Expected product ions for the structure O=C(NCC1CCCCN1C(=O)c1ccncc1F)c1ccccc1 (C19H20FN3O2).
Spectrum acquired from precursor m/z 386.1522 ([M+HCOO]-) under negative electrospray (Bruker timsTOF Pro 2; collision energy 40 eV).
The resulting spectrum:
96.0256 / 49 | 188.1160 / 10 | 216.1127 / 100
